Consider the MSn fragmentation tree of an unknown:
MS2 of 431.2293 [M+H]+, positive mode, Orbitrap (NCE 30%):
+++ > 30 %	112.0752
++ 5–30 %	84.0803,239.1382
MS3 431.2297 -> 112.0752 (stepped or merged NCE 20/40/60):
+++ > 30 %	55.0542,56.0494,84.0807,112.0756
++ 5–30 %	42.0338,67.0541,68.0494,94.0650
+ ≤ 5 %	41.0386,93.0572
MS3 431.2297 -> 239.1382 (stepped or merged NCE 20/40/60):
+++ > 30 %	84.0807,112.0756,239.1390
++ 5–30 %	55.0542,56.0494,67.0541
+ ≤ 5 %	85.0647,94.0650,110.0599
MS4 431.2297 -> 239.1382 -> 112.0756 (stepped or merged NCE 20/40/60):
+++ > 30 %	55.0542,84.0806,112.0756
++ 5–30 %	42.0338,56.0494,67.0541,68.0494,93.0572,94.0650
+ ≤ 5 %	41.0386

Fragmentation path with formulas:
C22H31N4O5+ -(C16H21N3O4)-> C6H10NO+
What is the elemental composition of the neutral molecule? C22H30N4O5
Can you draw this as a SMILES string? CCOc1ccc(-c2noc(N3CCC(C(=O)NCC4CCCO4)CC3)n2)cc1OC
Q: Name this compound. 1-[3-(4-ETHOXY-3-METHOXYPHENYL)-1,2,4-OXADIAZOL-5-YL]-N-[(OXOLAN-2-YL)METHYL]PIPERIDINE-4-CARBOXAMIDE
